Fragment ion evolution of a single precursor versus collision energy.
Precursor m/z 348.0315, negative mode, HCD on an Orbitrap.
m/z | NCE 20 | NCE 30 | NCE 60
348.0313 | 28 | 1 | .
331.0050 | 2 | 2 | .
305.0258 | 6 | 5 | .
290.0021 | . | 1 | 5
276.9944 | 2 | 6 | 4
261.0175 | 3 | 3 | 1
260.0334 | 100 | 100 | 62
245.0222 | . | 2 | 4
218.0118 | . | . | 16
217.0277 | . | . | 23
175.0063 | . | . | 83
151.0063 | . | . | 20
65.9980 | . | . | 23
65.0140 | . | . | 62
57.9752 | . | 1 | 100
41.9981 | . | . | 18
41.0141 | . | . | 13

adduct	[M-H]-
fragments	217.0277 C10H6ClN4-, 57.9752 CNS-, 41.9981 CNO-
formula	C14H12ClN5O2S
smiles	CC(Sc1nc2c(cnn2-c2cccc(Cl)c2)c(=O)[nH]1)C(N)=O
name	HS38
